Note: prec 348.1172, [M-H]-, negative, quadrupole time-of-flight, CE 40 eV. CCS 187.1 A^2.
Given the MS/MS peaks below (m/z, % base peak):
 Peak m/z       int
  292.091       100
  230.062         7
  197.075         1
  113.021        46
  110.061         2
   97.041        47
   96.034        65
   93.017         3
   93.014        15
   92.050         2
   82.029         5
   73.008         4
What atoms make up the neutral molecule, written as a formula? C17H17F2N3O3
Propose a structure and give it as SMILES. C1CN(C(=O)c2c(F)cccc2F)CCC1C(=O)Nc1cc(C)on1
